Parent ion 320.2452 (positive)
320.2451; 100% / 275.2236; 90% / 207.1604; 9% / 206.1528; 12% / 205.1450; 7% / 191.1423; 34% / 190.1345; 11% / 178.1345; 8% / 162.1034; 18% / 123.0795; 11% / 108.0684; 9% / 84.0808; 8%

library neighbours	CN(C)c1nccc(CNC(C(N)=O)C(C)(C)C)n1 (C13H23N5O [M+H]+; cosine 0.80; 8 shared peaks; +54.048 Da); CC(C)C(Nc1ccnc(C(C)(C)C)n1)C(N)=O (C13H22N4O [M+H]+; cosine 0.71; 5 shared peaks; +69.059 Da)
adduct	[M+H]+
neutral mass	319.2372
candidate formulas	C17H29N5O (+2.2 ppm), C15H34N3O2P (-2.9 ppm), C17H37NS2 (+3.7 ppm), C16H33NO5 (+6.4 ppm); 7 CHNOPSFCl formulas within 10 ppm
formula	C17H29N5O
fragments	275.2236 C16H27N4+, 190.1345 C11H16N3+, 162.1034 C9H12N3+
smiles	Cc1cc(CNC(C(N)=O)C(C)(C)C)nc(N2CCCCC2)n1
instrument	Bruker timsTOF Pro 2
collision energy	20/40/60 eV combined
ccs	179.7
